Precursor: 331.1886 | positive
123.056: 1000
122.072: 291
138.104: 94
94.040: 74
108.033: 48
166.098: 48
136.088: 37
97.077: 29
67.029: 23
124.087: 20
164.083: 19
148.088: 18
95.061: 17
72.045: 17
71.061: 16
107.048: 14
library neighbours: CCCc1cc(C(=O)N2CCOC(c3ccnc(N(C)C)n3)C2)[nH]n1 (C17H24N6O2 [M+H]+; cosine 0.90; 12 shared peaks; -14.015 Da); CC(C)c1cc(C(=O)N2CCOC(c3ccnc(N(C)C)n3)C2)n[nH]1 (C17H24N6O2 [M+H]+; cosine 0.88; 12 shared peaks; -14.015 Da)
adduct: [M+H]+
candidate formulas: C11H25F3N6S (-0.1 ppm), C16H22N6O2 (+2.7 ppm), C11H23ClN10 (+5.3 ppm); 37 CHNOPSFCl formulas within 10 ppm
formula: C16H22N6O2
smiles: CCc1cc(C(=O)N2CCOC(c3ccnc(N(C)C)n3)C2)[nH]n1
instrument: Bruker timsTOF Pro 2
collision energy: 60 eV
ccs: 176.3
